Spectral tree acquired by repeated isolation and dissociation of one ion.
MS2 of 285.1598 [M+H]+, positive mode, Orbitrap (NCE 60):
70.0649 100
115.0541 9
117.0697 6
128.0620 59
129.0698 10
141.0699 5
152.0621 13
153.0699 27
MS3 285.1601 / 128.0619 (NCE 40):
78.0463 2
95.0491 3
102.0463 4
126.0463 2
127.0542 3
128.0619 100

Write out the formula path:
C17H21N2O2+, minus C7H13N2O2 gives C10H8+
1. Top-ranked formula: C17H20N2O2
2. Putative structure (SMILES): C#CCOC1Cc2ccccc2C1NC(=O)C1CCCN1
